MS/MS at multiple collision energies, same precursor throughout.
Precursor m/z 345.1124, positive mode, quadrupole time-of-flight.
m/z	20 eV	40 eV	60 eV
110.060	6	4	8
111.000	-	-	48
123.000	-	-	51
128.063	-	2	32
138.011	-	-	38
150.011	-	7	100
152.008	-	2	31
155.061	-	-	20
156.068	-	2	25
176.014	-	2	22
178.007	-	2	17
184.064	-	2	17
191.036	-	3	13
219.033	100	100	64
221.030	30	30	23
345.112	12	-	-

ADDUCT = [M+H]+
FORMULA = C17H17ClN4O2
SMILES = Cc1nn(-c2ccc(Cl)cc2)cc1C(=O)NCc1nc(C)c(C)o1
